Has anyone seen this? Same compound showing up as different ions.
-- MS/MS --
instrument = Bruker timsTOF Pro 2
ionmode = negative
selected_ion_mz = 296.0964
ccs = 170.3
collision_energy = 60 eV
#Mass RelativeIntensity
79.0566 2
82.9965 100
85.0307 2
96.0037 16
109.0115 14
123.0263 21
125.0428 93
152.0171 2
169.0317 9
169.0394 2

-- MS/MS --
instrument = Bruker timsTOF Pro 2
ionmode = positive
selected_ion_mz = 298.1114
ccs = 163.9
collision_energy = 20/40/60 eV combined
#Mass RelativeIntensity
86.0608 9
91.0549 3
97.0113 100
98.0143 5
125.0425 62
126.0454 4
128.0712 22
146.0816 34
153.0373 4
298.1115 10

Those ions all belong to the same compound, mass 297.1037 from 296.0964 as [M-H]-, 297.1041 from 298.1114 as [M+H]+.
Q: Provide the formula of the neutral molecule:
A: C14H19NO4S
Q: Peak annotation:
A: from the [M+H]+ precursor, 146.0816 C6H12NO3+; 128.0712 C6H10NO2+; 125.0425 C7H9S+; 97.0113 C5H5S+; 86.0608 C4H8NO+
Q: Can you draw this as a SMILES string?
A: CC(Cc1cccs1)C(=O)N1CCOC(CC(=O)O)C1
